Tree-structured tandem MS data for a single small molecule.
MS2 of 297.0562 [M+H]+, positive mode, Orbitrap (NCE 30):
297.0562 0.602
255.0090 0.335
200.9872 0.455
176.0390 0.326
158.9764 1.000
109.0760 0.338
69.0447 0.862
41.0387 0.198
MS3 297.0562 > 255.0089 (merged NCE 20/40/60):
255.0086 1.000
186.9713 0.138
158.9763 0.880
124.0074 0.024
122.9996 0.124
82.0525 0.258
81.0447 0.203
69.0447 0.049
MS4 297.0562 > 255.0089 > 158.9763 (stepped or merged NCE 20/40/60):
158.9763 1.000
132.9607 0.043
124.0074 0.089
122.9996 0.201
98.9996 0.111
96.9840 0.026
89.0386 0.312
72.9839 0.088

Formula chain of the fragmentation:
C14H15Cl2N2O+ -(C3H6)-> C11H9Cl2N2O+ -(C4H4N2O)-> C7H5Cl2+
formula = C14H14Cl2N2O
class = Benzylethers
name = Enilconazole
smiles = c1nccn1CC(OCC=C)c1ccc(Cl)cc1Cl
reported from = Ganoderma lucidum
